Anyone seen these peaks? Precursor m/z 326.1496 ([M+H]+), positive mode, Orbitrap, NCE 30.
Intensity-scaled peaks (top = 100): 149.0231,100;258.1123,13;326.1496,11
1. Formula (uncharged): C18H19N3O3
2. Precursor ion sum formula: C18H20N3O3+
3. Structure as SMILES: C1(n2ccnc2)CC2CCC(C1)N2C(=O)c1ccc2c(c1)OCO2
